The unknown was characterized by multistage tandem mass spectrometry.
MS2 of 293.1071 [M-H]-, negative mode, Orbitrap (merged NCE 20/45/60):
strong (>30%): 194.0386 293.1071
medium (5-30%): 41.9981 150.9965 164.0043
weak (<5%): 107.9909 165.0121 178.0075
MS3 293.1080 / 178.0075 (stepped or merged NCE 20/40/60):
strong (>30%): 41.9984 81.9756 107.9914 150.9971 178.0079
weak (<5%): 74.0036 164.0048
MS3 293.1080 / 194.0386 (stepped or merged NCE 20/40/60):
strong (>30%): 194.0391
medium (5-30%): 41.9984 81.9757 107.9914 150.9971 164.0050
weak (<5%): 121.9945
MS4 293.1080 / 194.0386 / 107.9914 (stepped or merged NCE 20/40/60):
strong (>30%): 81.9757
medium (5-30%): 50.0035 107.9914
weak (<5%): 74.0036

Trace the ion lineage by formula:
C13H17N4O2S-, minus C6H13NO gives C7H4N3OS-
C13H17N4O2S-, minus C5H9NO gives C8H8N3OS-
1. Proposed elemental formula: C13H18N4O2S
2. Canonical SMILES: CCCC(N)C(=O)N(C)Cc1nc(=O)c2sccc2[nH]1
